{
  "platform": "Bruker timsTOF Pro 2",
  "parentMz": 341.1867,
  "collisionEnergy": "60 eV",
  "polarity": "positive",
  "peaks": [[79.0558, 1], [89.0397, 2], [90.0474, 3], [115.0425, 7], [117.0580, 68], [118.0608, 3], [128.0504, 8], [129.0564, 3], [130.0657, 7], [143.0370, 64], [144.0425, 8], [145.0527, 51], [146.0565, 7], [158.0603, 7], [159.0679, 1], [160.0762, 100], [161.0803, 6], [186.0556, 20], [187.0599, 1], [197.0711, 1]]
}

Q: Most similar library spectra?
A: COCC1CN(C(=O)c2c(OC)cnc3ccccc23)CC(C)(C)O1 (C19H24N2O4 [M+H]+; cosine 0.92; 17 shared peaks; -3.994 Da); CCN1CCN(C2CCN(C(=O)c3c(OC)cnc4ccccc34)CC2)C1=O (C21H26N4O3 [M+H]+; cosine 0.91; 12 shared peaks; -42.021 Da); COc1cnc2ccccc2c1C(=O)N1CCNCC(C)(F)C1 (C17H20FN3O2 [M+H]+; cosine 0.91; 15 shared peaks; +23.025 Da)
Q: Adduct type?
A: [M+H]+
Q: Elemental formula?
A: C20H24N2O3
Q: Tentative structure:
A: COc1cnc2ccccc2c1C(=O)N1CCCC2(CCCOC2)C1
Q: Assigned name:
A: 8-(3-methoxyquinoline-4-carbonyl)-2-oxa-8-azaspiro[5.5]undecane
